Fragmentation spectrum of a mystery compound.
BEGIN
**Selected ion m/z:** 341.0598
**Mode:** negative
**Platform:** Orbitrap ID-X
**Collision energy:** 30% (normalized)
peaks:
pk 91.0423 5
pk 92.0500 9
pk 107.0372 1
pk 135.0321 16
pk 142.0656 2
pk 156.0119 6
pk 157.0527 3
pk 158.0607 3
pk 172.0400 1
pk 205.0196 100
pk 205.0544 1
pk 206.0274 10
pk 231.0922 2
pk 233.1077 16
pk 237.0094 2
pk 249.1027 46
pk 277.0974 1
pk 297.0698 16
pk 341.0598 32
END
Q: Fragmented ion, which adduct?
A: [M-H]-
Q: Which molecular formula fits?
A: C17H14N2O4S
Q: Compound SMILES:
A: Cc1cc(S(=O)(=O)Nc2cccc(C(=O)O)c2)c2ncccc2c1
